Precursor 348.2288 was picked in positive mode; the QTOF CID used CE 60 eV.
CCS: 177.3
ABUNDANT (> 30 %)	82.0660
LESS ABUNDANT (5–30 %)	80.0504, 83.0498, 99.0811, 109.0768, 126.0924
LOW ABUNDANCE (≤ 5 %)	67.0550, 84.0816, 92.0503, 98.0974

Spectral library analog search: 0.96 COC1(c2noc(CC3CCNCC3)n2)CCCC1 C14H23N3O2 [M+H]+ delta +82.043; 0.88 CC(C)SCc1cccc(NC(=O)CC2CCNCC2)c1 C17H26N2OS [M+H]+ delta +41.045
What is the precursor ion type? [M+H]+
Candidate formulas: C12H29N9OS (-0.2 ppm), C19H29N3O3 (+1.8 ppm), C17H31F2N3S (+2.4 ppm), C13H30N7O2P (+4.8 ppm), C14H29F4N3O2 (+5.6 ppm); 20 CHNOPSFCl formulas within 10 ppm
What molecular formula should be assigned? C19H29N3O3
Top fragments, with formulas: 126.0924 C7H12NO+; 109.0768 C6H9N2+; 99.0811 C6H11O+; 83.0498 C5H7O+; 82.0660 C5H8N+
Structure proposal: COC1(c2noc(CC3CCN(C(=O)C4CCC4)CC3)n2)CCCC1
